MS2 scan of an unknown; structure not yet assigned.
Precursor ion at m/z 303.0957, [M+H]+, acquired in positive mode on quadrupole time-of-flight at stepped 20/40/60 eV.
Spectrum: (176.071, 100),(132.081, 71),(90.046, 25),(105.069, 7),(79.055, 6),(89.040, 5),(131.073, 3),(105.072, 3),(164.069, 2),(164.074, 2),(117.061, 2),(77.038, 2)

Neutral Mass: 302.0878
Precursor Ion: C13H14F3N2O3+
Fragments: 176.071 C10H10NO2+, 132.081 C9H10N+, 90.046 C7H6+
Diagnostic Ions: 77.038 = phenyl
Formula: C13H13F3N2O3
Rdbe: 7
Groups: amide, carbamate, benzene ring, trifluoromethyl
Smiles: O=C(CC(F)(F)F)NCc1ccc(N2CCOC2=O)cc1
